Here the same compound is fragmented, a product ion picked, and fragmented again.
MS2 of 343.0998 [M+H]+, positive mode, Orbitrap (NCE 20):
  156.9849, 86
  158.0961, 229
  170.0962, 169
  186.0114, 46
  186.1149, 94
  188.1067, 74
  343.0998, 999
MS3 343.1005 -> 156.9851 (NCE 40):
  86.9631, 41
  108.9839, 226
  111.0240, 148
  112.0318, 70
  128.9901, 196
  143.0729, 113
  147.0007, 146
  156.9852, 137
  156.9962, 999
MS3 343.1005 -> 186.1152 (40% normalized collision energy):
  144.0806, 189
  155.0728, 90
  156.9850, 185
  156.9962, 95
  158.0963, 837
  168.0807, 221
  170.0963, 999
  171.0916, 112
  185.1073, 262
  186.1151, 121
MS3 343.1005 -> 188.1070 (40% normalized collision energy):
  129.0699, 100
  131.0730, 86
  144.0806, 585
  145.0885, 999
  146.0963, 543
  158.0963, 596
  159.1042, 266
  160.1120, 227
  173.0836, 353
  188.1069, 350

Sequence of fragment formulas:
C19H17ClFN2O+ -(C12H14N2)-> C7H3ClFO+
C19H17ClFN2O+ -(C7H3ClFO)-> C12H14N2+
{"formula": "C19H16ClFN2O", "smiles": "Cn1cc2c3c(cccc31)CN(C(=O)c1cc(F)ccc1Cl)CC2", "name": "(2-CHLORO-5-FLUOROPHENYL)(1-METHYL-1,3,4,6-TETRAHYDRO-5H-AZEPINO[5,4,3-CD]INDOL-5-YL)METHANONE"}
